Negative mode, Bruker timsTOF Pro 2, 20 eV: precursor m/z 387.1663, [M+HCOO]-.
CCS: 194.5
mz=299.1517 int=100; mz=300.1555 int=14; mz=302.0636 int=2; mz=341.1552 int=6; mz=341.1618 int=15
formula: C18H22N4O3
fragments: 341.1618 C18H21N4O3-; 299.1517 C16H19N4O2-
smiles: COCCn1cc(CNC(=O)C2Cc3ccccc3N2C(C)=O)cn1
